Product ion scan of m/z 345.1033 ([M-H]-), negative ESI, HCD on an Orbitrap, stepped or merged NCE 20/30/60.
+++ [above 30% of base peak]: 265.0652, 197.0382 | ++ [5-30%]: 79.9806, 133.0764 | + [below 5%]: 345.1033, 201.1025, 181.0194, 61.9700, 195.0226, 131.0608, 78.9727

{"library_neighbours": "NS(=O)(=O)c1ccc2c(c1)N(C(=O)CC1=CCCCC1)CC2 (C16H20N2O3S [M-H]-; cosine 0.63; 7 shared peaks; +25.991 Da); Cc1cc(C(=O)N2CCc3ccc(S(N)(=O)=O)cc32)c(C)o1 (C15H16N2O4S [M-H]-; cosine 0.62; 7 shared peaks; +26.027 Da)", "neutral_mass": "346.1100", "formula": "C16H18N4O3S", "smiles": "O=C(C1CC1)N1CCc2ccc(S(=O)(=O)NCc3ccn[nH]3)cc21"}
